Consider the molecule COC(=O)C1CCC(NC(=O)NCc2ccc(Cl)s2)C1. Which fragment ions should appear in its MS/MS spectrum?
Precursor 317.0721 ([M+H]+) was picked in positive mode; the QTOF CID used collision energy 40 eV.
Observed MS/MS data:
strong (>30%): 112.076 [C6H10NO+] 130.972 [C5H4ClS+]
medium (5-30%): 67.055 [C5H7+] 95.050 [C6H7O+] 138.056 [C7H8NO2+] 144.103 [C7H14NO2+]
weak (<5%): 69.071 [C5H9+] 84.082 [C5H10N+] 127.076 [C7H11O2+]
